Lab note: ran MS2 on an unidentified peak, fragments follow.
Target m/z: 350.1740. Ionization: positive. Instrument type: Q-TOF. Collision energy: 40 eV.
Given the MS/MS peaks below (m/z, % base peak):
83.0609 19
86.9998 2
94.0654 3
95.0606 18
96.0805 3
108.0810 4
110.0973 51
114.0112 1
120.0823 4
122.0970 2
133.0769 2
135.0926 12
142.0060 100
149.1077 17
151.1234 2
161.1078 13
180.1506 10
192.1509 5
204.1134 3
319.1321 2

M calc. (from [M+H]+): 350.1740 - 1.0073 = 349.1667 Da
Elemental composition C17H24ClN5O (-0.6 ppm, RDBE 8), picked from 47 formulas within 10 ppm.
Fragment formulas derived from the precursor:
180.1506 C10H18N3+, loss of C7H7ClN2O
161.1078 C10H13N2+, loss of C7H12ClN3O
149.1077 C9H13N2+, loss of C8H12ClN3O
142.0060 C6H5ClNO+, loss of C11H20N4
110.0973 C7H12N+, loss of C10H13ClN4O
95.0606 C5H7N2+, loss of C12H18ClN3O
83.0609 C4H7N2+, loss of C13H18ClN3O
Parts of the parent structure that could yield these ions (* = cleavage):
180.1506 *C1CCCN(C)C1c1cncn1C
142.0060 *C(=O)c1cc(Cl)cn1C
110.0973 *CC1CCCN(C)C1*
95.0606 *C(*)c1cncn1C
Answer: C17H24ClN5O, CN1CCCC(CNC(=O)c2cc(Cl)cn2C)C1c1cncn1C
